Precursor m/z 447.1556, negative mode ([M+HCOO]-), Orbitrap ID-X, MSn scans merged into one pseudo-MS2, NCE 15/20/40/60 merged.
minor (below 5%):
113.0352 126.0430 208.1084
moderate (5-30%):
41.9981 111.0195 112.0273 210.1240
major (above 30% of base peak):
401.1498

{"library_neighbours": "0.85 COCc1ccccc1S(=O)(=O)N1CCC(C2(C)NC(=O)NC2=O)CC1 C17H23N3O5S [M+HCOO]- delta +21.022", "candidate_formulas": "C16H32ClO7P (-0.1 ppm), C19H23ClN6O2 (+0.7 ppm), C19H31ClN2OS2 (+1.9 ppm), C17H24F6N2S (+2.4 ppm), C21H23FN2O5 (-4.2 ppm); 69 CHNOPSFCl formulas within 5 ppm", "formula": "C19H23ClN6O2", "diagnostic_ions": "41.9981 = cyanate", "smiles": "c1cc(Cl)ccc1-c1nnc(CN2CCC(C3(C)NC(=O)NC3=O)CC2)n1C"}
